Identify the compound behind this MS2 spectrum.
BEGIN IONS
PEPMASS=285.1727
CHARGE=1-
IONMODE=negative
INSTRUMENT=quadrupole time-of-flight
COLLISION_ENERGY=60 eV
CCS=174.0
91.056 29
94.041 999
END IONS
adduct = [M-H]-
neutral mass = 286.1794
precursor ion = C16H21N4O-
fragments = 94.041 C4H4N3-
formula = C16H22N4O
rdbe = 8
groups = amide, benzene ring
smiles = C(C)(NC(=O)c1ccccc1CC(C)(C)C)c1nc[nH]n1
